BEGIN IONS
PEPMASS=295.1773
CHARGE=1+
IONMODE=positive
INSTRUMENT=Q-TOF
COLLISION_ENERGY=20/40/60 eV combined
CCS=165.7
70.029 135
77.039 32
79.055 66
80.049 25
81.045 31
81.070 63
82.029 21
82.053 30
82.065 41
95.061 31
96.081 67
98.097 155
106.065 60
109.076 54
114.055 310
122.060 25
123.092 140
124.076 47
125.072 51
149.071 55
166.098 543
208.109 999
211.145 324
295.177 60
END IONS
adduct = [M+H]+
neutral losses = C4H9NO (morpholine) to 208.109
formula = C14H22N4O3
smiles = Cc1nc(C2CCCCCN2C(=O)N2CCOCC2)no1
